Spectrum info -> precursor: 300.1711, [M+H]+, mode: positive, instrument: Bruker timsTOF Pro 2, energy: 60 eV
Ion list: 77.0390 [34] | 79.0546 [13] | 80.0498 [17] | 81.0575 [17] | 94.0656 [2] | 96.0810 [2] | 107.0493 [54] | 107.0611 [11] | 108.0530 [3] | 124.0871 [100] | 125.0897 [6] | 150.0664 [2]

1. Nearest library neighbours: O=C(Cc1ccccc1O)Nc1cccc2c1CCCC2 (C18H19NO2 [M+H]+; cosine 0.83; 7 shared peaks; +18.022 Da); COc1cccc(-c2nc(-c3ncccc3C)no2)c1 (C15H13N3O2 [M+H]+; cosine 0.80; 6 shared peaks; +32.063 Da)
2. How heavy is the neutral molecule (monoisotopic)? 299.1634
3. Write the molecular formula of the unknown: C17H21N3O2
4. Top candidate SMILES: c1cc(CC(=O)Nc2cc(C)c(C)nn2)cc(OC(C)C)c1
